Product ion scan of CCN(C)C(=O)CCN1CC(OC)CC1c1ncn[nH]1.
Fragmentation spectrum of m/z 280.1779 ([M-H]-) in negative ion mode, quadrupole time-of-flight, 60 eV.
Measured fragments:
Product m/z,Relative (%)
93.021,100.0
135.067,58.6
133.051,34.8
108.056,8.6
108.054,7.6
105.045,5.8
CCS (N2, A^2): 167.4
